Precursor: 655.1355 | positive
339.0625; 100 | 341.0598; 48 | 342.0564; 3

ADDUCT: [2M+Na]+
FORMULA: C15H13ClN4O2
PRECURSOR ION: C30H26Cl2N8NaO4+
GROUPS: amide; benzene ring; aryl chloride
SMILES: NC(=O)c1nccnc1C(=O)NC1CC1c1cccc(Cl)c1
NAME: N2-[2-(3-chlorophenyl)cyclopropyl]pyrazine-2,3-dicarboxamide
INSTRUMENT: Bruker timsTOF Pro 2
COLLISION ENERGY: 60 eV
CCS: 232.4
